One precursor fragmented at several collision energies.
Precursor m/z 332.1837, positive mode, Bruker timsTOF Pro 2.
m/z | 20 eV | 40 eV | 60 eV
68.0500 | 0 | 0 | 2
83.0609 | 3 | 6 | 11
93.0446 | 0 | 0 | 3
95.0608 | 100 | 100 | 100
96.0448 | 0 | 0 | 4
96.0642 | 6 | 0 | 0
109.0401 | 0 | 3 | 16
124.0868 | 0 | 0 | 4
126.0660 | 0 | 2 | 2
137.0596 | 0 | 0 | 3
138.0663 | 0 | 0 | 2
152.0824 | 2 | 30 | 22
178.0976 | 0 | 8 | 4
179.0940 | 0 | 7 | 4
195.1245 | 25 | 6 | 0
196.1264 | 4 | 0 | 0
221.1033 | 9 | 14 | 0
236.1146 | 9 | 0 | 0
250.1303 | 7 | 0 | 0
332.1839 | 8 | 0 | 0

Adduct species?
[M+H]+
So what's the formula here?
C15H21N7O2
Resolved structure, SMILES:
C1CN(C(=O)NCc2cnn(C)c2)CCN1c1nccc(OC)n1
Identify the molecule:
4-(4-methoxypyrimidin-2-yl)-N-[(1-methyl-1H-pyrazol-4-yl)methyl]piperazine-1-carboxamide
